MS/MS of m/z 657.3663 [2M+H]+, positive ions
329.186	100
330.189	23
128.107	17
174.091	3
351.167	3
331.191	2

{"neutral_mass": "328.1787", "formula": "C19H24N2O3", "fragments": "329.186 C19H25N2O3+, 174.091 C11H12NO+, 128.107 C7H14NO+", "rdbe": "9", "smiles": "O=C1CCCN1c1ccc(CC(=O)N2CCOC3CCCC32)cc1", "instrument": "Bruker timsTOF Pro 2", "collision_energy": "40 eV", "ccs": "255.5"}
